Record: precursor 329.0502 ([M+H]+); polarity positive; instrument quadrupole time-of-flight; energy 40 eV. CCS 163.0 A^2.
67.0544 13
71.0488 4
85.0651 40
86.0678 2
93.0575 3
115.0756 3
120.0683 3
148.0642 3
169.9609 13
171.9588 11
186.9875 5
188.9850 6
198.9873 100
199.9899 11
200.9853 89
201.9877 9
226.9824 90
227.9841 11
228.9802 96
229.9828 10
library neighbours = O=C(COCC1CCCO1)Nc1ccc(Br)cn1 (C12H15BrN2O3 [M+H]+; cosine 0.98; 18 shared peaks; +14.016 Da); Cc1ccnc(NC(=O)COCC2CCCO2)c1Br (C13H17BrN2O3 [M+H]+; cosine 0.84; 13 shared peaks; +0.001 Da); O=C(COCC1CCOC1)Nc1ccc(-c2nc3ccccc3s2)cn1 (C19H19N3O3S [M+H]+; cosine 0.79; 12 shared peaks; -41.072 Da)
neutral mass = 328.0423
formula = C13H17BrN2O3
precursor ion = C13H18BrN2O3+
fragments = 226.9824 C8H8BrN2O+; 198.9873 C7H8BrN2+; 186.9875 C6H8BrN2+; 169.9609 C6H5BrN+; 93.0575 C6H7N+; 85.0651 C5H9O+; 71.0488 C4H7O+; 67.0544 C5H7+
smiles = Cc1cc(NC(=O)COCC2CCCO2)ncc1Br
